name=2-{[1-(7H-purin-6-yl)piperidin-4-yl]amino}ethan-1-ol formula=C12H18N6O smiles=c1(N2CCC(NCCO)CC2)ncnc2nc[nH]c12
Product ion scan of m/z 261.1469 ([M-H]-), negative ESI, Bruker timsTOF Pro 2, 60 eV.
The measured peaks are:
TALL (> 30 %) | 117.020 132.044 146.047
MEDIUM (5–30 %) | 92.027 107.035 133.039 144.031 158.046
CCS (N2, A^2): 166.6
